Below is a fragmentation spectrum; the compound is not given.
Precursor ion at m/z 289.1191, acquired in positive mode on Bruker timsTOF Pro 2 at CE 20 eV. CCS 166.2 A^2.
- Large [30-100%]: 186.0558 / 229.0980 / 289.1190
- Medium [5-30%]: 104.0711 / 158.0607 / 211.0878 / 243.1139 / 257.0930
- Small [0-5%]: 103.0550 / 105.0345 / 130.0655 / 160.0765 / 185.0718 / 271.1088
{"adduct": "[M+H]+", "neutral_mass": "288.1110", "precursor_ion": "C15H17N2O4+", "formula": "C15H16N2O4", "rdbe": "9", "smiles": "COC(=O)C(C)NC(=O)Cc1coc(-c2ccccc2)n1"}
